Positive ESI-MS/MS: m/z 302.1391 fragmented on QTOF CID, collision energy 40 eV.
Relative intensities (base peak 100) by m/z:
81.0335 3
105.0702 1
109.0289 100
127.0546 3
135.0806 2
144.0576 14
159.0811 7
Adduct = [M+H]+
Formula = C17H19NO4
Smiles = COc1cccc(C2CC(O)CN2C(=O)c2coc(C)c2)c1
